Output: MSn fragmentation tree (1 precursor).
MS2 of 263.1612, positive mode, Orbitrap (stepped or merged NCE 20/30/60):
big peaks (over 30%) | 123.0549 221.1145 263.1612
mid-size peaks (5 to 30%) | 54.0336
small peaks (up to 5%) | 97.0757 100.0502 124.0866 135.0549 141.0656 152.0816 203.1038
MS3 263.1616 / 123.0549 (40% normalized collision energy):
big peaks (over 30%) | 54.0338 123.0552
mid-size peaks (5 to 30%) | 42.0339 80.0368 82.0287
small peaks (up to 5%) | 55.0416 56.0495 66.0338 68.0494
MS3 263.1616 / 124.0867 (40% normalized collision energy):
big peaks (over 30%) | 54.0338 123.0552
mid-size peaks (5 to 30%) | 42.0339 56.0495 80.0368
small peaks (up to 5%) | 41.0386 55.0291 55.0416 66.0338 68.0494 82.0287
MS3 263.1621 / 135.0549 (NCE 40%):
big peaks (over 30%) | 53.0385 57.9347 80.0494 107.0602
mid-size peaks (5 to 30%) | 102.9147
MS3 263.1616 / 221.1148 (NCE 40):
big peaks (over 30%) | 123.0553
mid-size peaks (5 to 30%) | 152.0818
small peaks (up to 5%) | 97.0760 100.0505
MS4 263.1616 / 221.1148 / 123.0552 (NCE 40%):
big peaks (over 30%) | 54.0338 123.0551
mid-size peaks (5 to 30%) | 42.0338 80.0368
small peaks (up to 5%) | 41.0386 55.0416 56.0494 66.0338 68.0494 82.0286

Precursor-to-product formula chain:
C12H19N6O+, minus C6H12N4 gives C6H7N2O+
C12H19N6O+, minus C6H9N3O gives C6H10N3+
C12H19N6O+, minus C5H12N4 gives C7H7N2O+
C12H19N6O+, minus C3H6 gives C9H13N6O+, minus C3H6N4 gives C6H7N2O+
Give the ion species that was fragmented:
[M+H]+
Molecular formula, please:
C12H18N6O
Elucidated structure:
Cc1cc(C(=O)NCc2nncn2C(C)C)n(C)n1
